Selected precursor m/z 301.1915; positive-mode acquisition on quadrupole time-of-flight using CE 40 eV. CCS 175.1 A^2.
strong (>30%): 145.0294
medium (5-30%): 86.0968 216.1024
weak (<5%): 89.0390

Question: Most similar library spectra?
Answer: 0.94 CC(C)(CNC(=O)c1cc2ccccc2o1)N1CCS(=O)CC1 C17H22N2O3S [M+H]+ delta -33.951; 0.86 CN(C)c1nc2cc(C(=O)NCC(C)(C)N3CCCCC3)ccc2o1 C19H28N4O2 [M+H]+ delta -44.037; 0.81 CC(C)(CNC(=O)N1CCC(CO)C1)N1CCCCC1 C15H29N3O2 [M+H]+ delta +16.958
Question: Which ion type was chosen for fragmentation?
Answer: [M+H]+
Question: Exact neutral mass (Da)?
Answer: 300.1838
Question: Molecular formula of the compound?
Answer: C18H24N2O2
Question: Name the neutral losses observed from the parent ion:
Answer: C5H11N (piperidine) to 216.1024
Question: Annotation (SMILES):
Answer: c12ccccc1cc(C(=O)NCC(C)(C)N1CCCCC1)o2
